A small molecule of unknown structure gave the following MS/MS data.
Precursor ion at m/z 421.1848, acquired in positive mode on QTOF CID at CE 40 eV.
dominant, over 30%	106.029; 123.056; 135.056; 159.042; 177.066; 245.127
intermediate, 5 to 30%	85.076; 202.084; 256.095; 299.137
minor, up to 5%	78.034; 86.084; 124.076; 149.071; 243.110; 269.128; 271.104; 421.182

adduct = [M+H]+
fragments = 245.127 C12H16F3N2+; 177.066 C9H9N2O2+; 135.056 C7H7N2O+; 123.056 C6H7N2O+; 106.029 C6H4NO+
formula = C21H23F3N4O2
smiles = O=C(NCCC(=O)N1CCN(Cc2cccc(C(F)(F)F)c2)CC1)c1ccncc1
